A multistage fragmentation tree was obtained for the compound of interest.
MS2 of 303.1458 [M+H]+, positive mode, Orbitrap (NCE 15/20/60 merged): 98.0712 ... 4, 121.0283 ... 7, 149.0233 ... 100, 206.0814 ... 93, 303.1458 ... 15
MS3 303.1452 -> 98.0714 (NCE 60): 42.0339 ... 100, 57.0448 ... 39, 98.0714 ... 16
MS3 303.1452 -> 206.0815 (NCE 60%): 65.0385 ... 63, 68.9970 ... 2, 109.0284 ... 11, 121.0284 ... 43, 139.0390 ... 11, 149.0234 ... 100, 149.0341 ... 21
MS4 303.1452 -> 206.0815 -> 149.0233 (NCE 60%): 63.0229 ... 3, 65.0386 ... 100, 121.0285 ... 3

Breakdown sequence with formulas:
C15H19N4O3+ -(C11H11NO3)-> C4H8N3+
C15H19N4O3+ -(C4H7N3)-> C11H12NO3+ -(C3H7N)-> C8H5O3+
formula	C15H18N4O3
smiles	Cc1nc(C)n(C(C)CNC(=O)c2ccc3c(c2)OCO3)n1
